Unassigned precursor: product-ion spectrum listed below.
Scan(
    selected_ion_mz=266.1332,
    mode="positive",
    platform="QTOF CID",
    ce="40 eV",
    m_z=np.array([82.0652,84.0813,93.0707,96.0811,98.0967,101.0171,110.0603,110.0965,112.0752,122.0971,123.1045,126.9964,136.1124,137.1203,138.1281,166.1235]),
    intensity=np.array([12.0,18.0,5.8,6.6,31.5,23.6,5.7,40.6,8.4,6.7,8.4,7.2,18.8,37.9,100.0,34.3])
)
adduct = [M+H]+
formula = C13H19N3OS
smiles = C=C(C)CN1CCCC(C(=O)Nc2nccs2)C1
